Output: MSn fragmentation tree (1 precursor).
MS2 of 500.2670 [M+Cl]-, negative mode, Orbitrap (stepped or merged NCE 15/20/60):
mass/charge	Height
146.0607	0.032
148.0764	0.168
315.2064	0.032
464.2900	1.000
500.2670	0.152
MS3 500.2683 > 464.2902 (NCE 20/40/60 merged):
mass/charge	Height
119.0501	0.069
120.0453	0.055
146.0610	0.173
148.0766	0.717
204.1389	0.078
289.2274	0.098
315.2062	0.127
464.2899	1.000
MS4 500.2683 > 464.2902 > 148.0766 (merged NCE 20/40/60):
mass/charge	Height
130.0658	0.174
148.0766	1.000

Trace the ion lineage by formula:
C28H39ClN3O3- -(ClH)-> C28H38N3O3- -(C19H28N2O2)-> C9H10NO-
Question: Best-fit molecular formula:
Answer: C28H39N3O3
Question: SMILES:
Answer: CC(C)C(CN1CCC(C)(c2cccc(O)c2)C(C)C1)NC(=O)C1Cc2ccc(O)cc2CN1
Question: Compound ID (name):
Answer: JDTic
